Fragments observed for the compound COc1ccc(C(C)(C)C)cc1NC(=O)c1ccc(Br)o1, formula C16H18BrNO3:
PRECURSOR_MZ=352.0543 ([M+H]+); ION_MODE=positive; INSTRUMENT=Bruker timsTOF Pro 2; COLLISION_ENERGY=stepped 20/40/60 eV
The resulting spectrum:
116.9339 17 C3H2Br+
150.0556 6 C8H8NO2+
172.9240 100 C5H2BrO2+
295.9923 50 C12H11BrNO3+
352.0547 13 C16H19BrNO3+
Ion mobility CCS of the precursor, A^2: 176.9
